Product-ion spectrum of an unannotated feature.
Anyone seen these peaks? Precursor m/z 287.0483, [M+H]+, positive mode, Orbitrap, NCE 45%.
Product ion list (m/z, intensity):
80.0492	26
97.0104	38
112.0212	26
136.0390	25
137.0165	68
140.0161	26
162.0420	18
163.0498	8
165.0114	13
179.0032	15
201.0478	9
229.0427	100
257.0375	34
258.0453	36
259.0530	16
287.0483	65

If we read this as [M+H]+, the neutral should be 287.0483 - 1.0073 = 286.0410 Da.
Formula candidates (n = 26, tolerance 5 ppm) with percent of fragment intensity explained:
C14H10N2O3S -0.7 ppm, 100%
C6H12ClFN6O2S -1.7 ppm, 85%
C9H11ClN6OS +2.3 ppm, 65%
C8H11N6O2PS +2.9 ppm, 81%
Of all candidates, C14H10N2O3S explains the product ions best (-0.7 ppm, RDBE 11).
Fragment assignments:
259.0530 C13H11N2O2S+, loss of carbon monoxide (CO)
258.0453 C13H10N2O2S+, loss of CHO
257.0375 C13H9N2O2S+, loss of formaldehyde (CH2O)
229.0427 C12H9N2OS+, loss of C2H2O2
137.0165 C6H5N2S+, loss of C8H6O3
136.0390 C7H6NO2+, loss of C7H5NOS
80.0492 C5H6N+, loss of C9H5NO3S
Putative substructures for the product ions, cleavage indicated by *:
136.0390 *Nc1ccc2c(c1)OCO2
It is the C14H10N2O3S compound drawn as c1cc(-c2csc(Nc3ccc4c(c3)OCO4)n2)co1.
